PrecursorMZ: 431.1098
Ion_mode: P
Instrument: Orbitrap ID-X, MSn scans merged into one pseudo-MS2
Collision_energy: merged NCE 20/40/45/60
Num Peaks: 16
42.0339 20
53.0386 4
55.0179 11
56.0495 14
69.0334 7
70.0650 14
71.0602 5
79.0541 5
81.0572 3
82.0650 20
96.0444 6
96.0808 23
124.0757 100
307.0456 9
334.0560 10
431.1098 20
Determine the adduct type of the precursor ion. [M+H]+
Provide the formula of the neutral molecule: C21H17ClF2N4O2
Any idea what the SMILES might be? C=CC(=O)N1CCN(c2ncnc3c(F)c(-c4c(O)cccc4F)c(Cl)cc23)CC1
